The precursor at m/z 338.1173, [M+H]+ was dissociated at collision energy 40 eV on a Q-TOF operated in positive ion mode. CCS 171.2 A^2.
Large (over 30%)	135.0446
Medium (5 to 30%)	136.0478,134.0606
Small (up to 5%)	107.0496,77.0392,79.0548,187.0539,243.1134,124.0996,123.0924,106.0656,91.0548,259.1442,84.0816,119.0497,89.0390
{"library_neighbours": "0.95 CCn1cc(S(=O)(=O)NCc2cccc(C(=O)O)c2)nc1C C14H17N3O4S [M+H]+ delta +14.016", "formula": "C15H19N3O4S", "fragments": "135.0446 C8H7O2+, 134.0606 C8H8NO+, 107.0496 C7H7O+, 79.0548 C6H7+, 77.0392 C6H5+", "smiles": "n1c(S(=O)(=O)NCc2cccc(C(=O)O)c2)cn(C)c1C(C)C", "name": "3-{[1-methyl-2-(propan-2-yl)-1H-imidazole-4-sulfonamido]methyl}benzoic acid"}
